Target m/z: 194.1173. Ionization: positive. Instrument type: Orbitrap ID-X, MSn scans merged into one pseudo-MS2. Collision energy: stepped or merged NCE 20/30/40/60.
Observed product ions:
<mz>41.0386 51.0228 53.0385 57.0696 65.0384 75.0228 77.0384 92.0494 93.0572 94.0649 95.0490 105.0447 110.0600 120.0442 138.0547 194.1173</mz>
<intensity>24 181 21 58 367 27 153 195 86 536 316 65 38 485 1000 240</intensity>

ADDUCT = [M+H]+
FORMULA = C11H15NO2
SMILES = CCCCOC(=O)c1ccc(N)cc1
NAME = Butyl 4-aminobenzoate
